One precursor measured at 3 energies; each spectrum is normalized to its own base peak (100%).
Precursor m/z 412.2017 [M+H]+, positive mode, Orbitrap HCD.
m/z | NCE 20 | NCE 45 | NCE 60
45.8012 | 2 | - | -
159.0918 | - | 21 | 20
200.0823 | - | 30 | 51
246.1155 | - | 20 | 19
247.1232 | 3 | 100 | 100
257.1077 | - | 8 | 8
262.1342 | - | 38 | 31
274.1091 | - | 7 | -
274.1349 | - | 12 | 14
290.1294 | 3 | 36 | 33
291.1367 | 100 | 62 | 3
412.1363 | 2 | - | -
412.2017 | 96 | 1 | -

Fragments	290.1294 C18H16N3O+, 274.1349 C18H16N3+, 262.1342 C17H16N3+, 247.1232 C17H15N2+, 246.1155 C17H14N2+, 200.0823 C11H10N3O+, 159.0918 C10H11N2+
Formula	C26H25N3O2
Class	Organoheterocyclic compounds > Quinolines and derivatives > Aminoquinolines and derivatives
Smiles	CCc1ccc(OCc2ccccc2C(=O)Nc2ccc3nc(C)cc(N)c3c2)cc1
